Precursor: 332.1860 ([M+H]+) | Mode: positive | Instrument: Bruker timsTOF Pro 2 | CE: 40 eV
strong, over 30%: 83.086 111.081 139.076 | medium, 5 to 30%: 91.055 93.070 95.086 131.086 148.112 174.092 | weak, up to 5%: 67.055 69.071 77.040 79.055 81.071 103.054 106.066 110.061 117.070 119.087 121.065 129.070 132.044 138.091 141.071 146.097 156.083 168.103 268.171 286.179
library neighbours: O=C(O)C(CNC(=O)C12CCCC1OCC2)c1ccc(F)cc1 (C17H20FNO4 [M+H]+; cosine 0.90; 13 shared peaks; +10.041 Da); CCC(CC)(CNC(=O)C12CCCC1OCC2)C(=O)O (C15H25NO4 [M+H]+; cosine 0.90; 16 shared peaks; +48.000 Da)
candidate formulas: C11H27ClFN5O3 (+0.2 ppm), C19H25NO4 (+1.1 ppm), C9H26FN7O3S (-4.4 ppm), C19H26ClN3 (-8.5 ppm); 28 CHNOPSFCl formulas within 10 ppm
formula: C19H25NO4
fragments: 139.076 C8H11O2+, 111.081 C7H11O+, 83.086 C6H11+
smiles: CCC(CNC(=O)C12CCCC1OCC2)(C(=O)O)c1ccccc1
name: rac-2-({[(3aR,6aS)-hexahydro-2H-cyclopenta[b]furan-3a-yl]formamido}methyl)-2-phenylbutanoic acid
